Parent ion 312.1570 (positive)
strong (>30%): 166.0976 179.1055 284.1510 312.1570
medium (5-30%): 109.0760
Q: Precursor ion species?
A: [M+H]+
Q: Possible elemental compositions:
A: C13H26ClNO5 (-0.7 ppm), C15H17N7O (+0.9 ppm), C12H26FN3OS2 (-1.3 ppm), C7H18F5N7O (+1.4 ppm), C13H22N5O2P (-4.5 ppm); 15 CHNOPSFCl formulas within 5 ppm
Q: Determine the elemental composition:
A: C15H17N7O
Q: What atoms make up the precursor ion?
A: C15H18N7O+
Q: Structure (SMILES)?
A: C(Cn1nc(C)cc1C)NC(=O)c1nnn(-c2ccccc2)n1
Q: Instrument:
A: Orbitrap ID-X
Q: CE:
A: NCE 15
